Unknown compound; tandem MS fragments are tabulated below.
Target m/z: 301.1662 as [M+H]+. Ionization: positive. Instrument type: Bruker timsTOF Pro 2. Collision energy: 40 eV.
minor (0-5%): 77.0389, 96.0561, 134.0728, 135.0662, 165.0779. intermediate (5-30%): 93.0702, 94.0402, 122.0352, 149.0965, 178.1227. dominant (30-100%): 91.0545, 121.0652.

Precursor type [M+H]+; M(neutral) = 301.1662 - 1.0073 = 300.1589 Da.
formula_candidates=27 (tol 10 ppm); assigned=C16H20N4O2; error=+1.0 ppm; rdbe=9
Annotated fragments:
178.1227 C11H16NO+, loss of C5H5N3O
149.0965 C10H13O+, loss of C6H8N4O
122.0352 C5H4N3O+, loss of C11H17NO
121.0652 C8H9O+, loss of C8H12N4O
94.0402 C4H4N3+, loss of C12H17NO2
93.0702 C7H9+, loss of C9H12N4O2
91.0545 C7H7+, loss of C9H14N4O2; benzyl/tropylium
The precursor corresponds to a C16H20N4O2 species with structure COc1ccccc1CC(C)N(C)C(=O)c1nccnc1N.
